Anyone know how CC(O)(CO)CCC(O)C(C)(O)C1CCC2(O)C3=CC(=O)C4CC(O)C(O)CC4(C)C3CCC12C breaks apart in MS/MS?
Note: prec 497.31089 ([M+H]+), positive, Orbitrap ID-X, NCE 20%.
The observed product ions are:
195.13791 ... 35 "C12H19O2+", 371.22208 ... 61 "C23H31O4+", 385.23852 ... 24 "C24H33O4+", 425.26993 ... 36 "C27H37O4+", 443.28024 ... 100 "C27H39O5+", 461.28983 ... 48 "C27H41O6+"
